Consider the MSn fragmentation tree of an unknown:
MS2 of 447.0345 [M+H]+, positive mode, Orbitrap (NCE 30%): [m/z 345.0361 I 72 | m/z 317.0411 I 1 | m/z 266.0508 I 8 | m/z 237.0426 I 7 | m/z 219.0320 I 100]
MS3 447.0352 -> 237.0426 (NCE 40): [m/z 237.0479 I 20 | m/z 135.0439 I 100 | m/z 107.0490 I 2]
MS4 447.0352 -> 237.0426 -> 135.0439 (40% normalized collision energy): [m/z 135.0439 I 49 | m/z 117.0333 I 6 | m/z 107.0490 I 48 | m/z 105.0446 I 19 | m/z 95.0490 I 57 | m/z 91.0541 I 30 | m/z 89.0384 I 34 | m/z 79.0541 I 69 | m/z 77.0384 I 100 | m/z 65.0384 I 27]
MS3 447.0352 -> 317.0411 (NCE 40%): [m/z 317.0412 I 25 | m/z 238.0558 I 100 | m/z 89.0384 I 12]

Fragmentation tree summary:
C19H16ClN4O3S2+ -(C4H3ClN2O)-> C15H13N2O2S2+
What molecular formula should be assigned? C19H15ClN4O3S2. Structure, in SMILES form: CS(=O)(=O)c1ccc2nc(NC(=O)c3cccc(Cn4cc(Cl)cn4)c3)sc2c1.
